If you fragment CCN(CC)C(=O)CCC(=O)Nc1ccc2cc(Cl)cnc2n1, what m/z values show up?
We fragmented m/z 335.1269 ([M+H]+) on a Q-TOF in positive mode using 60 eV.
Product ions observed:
       m/z     Height
  100.0764      1.000
  128.1075      0.928
   72.0453      0.601
  180.0331      0.369
  156.1023      0.361
  128.0713      0.296
  163.0063      0.208
  100.0402      0.164
   74.0974      0.120
   82.0295      0.092
  100.1131      0.087
   72.0811      0.063
  192.0330      0.025
  181.0176      0.025
